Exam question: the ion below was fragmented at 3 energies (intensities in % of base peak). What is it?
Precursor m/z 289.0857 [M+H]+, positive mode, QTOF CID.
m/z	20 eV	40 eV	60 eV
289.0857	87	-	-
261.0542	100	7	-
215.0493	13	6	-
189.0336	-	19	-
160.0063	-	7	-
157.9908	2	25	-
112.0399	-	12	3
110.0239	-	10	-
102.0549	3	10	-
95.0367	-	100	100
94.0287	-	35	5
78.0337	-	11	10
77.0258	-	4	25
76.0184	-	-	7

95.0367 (C5H5NO+) becomes the base peak at high energy, while 261.0542 (C9H13N2O5S+) holds that role at low energy.
Q: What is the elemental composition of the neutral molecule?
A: C11H16N2O5S
Q: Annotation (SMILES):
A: CCOc1ccc(S(=O)(=O)N(C)C(C)C(=O)O)cn1
Q: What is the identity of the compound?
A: 2-(N-methyl-6-ethoxypyridine-3-sulfonamido)propanoic acid
